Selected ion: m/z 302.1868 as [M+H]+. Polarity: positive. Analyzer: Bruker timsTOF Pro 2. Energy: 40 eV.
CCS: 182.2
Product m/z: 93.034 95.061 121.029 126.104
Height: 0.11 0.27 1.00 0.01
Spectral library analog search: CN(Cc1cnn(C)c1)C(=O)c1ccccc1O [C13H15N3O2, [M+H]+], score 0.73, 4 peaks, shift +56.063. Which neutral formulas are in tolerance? C10H23N9S (-0.6 ppm), C12H26F3N3S (-1.4 ppm), C17H23N3O2 (+1.6 ppm), C12H23F4N3O (+6.0 ppm); 15 CHNOPSFCl formulas within 10 ppm. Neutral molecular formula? C17H23N3O2. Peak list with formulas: 121.029 C7H5O2+; 95.061 C5H7N2+; 93.034 C6H5O+. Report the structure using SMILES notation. CN(Cc1nccn1C)C(=O)c1ccc(OC(C)(C)C)cc1. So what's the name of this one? 4-(tert-butoxy)-N-methyl-N-[(1-methyl-1H-imidazol-2-yl)methyl]benzamide.
